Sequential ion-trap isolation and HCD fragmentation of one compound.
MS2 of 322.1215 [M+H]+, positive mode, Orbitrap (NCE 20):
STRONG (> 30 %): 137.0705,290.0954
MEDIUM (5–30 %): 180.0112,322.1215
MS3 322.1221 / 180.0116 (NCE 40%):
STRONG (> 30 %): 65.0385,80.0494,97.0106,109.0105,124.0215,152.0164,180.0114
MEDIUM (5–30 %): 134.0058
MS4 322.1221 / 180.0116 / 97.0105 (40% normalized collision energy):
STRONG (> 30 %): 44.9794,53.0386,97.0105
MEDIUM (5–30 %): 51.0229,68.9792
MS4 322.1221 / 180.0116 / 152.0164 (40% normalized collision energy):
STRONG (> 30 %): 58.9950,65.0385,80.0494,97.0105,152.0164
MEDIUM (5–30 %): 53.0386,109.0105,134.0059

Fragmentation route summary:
C15H20N3O3S+, minus C7H14N2O gives C8H6NO2S+, minus CO gives C7H6NOS+
formula	C15H19N3O3S
smiles	COC(=O)c1c(NC(=O)c2c(C)nn(C)c2C)sc(C)c1C
